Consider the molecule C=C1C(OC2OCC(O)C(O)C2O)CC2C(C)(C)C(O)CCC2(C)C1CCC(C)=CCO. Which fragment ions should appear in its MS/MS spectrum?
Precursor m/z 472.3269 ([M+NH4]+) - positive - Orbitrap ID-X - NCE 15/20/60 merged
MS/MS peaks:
MEDIUM (5-30%):
161.1324 [C12H17+] / 147.1168 [C11H15+] / 145.1010 [C11H13+] / 133.1010 [C10H13+] / 121.1009 [C9H13+] / 119.0853 [C9H11+] / 109.1009 [C8H13+] / 107.0852 [C8H11+] / 105.0696 [C8H9+] / 95.0852 [C7H11+] / 93.0696 [C7H9+] / 81.0696 [C6H9+] / 67.0540 [C5H7+]
STRONG (30-100%):
305.2480 [C20H33O2+] / 287.2374 [C20H31O+] / 269.2265 [C20H29+]
